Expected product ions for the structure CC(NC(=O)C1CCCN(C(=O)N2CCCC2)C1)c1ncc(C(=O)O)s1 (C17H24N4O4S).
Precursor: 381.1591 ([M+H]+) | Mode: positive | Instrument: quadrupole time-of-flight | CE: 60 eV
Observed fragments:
- (84.082,5) C5H10N+
- (98.061,37) C5H8NO+
- (112.022,55) C5H6NS+
- (137.108,3) C8H13N2+
- (156.012,100) C6H6NO2S+
CCS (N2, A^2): 194.2
